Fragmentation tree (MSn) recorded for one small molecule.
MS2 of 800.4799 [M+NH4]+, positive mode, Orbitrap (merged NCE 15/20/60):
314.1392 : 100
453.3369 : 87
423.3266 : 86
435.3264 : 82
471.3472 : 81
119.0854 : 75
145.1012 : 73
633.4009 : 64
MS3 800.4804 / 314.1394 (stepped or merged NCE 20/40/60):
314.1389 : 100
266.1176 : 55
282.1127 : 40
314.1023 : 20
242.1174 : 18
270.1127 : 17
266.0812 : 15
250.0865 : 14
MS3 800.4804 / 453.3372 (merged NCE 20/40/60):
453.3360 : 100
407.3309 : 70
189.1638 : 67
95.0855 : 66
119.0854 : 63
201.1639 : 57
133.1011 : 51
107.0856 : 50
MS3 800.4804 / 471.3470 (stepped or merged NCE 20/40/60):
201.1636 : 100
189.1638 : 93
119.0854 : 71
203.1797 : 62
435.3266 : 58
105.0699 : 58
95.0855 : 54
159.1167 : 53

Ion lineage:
C41H70NO14+, minus C11H25NO11 gives C30H45O3+
C41H70NO14+, minus C11H23NO10 gives C30H47O4+
Q: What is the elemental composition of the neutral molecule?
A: C41H66O14
Q: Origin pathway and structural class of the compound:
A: Terpenoids; Triterpenoids; Oleanane triterpenoids
Q: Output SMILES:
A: CC1(C)CCC2(C(=O)OC3OC(CO)C(O)C(O)C3O)CCC3(C)C(=CCC4C5(C)CC(O)C(OC6OCC(O)C(O)C6O)C(C)(CO)C5CCC43C)C2C1
Q: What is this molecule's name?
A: 3-Ara-28-Glc-Bayogenin
